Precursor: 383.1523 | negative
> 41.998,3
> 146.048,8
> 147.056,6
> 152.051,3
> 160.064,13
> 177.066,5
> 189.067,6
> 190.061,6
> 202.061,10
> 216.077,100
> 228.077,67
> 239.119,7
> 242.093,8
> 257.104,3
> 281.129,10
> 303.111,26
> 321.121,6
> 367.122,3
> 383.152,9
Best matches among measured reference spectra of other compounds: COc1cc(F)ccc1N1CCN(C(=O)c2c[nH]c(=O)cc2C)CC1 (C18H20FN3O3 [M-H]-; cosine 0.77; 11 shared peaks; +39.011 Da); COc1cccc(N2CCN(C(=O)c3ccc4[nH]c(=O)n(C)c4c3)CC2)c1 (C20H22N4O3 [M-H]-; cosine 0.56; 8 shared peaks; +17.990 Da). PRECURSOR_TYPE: [M-H]-. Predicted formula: C20H21FN4O3. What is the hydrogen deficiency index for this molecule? 12. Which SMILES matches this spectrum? Fc1ccc(N2CCN(C(=O)c3ccc4[nH]c(=O)n(C)c4c3)CC2)c(OC)c1. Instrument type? Orbitrap ID-X. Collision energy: NCE 45.
